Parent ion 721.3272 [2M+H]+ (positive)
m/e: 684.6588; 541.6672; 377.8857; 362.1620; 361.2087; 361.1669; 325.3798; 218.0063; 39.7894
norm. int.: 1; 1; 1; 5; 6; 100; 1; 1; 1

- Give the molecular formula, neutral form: C21H20N4O2
- Can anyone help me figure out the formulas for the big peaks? 361.1669 C21H21N4O2+
- Instrument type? Bruker timsTOF Pro 2
- Energy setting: 20 eV
- CCS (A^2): 268.7
